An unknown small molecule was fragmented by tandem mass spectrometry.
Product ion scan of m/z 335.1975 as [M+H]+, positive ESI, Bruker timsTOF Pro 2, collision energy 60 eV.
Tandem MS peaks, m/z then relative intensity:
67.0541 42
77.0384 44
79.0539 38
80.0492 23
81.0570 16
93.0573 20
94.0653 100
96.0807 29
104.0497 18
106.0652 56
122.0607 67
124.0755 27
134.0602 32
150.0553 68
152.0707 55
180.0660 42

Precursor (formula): C18H27N2O4+. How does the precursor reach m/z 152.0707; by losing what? C10H17NO2. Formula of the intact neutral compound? C18H26N2O4. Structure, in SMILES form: O=C(c1coc(C2CCOCC2)n1)N1CCOCC(C2CCC2)C1.
